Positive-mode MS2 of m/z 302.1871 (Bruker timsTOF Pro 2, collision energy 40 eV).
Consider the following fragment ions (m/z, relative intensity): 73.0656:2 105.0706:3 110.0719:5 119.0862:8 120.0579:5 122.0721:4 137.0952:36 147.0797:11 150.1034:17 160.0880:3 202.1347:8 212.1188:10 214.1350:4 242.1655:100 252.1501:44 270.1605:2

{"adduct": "[M+H]+", "formula": "C17H23N3O2", "groups": "amide; methoxy; benzene ring; pyrazole", "smiles": "COC(C)(C)C(=O)Nc1cc(CCc2ccccc2C)n[nH]1"}
